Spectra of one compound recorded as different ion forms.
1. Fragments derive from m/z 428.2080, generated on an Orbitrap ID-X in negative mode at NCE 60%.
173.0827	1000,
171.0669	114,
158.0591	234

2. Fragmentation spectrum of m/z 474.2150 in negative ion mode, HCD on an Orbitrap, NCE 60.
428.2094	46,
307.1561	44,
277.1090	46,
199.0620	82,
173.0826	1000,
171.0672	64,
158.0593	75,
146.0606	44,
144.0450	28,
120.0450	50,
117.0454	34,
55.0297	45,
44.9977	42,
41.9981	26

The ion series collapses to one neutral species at 429.2153 from 428.2080 as [M-H]-, 429.2168 from 474.2150 as [M+HCOO]-.
{"formula": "C25H27N5O2", "fragments": "from the [M+HCOO]- precursor, 199.0620 C10H7N4O-; 173.0826 C9H9N4-; 171.0672 C9H7N4-; 158.0593 C8H6N4-; 120.0450 C7H6NO-", "smiles": "Cn1cnnc1-c1cccc(NC(=O)C2CC3CCCCC3N2C(=O)c2ccccc2)c1"}
